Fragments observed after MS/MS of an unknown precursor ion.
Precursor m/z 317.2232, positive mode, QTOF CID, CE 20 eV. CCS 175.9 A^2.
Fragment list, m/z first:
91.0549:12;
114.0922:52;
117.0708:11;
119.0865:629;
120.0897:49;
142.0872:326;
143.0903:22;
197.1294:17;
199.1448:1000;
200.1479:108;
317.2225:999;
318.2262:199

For [M+H]+ the neutral molecule weighs 317.2232 - 1.0073 = 316.2159.
Accurate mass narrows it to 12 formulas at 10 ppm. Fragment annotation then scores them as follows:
C12H28N8S +0.5 ppm, 46%
C16H29FN2O3 -0.9 ppm, 60%
C19H28N2O2 +2.7 ppm, 86%
C12H25FN8O +7.6 ppm, 72%
C16H32N2O2S -8.0 ppm, 65%
m/z 142.0872 fits C7H12NO2+ from C19H28N2O2 but has no sub-formula in C12H25FN8O.
Best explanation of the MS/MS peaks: C19H28N2O2 (+2.7 ppm, RDBE 7).
Interpretation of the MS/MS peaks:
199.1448 C10H19N2O2+, loss of C9H10
142.0872 C7H12NO2+, loss of C12H17N
119.0865 C9H11+, loss of C10H18N2O2
114.0922 C6H12NO+, loss of C13H17NO
Rough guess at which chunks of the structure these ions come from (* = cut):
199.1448 *N1CCC(C(O)C(=O)NC2CC2)CC1
119.0865 *C(C)c1ccccc1C
114.0922 *C(O)C1CCN(*)CC1
The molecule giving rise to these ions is Cc1ccccc1C(C)N1CCC(C(O)C(=O)NC2CC2)CC1 (C19H28N2O2).
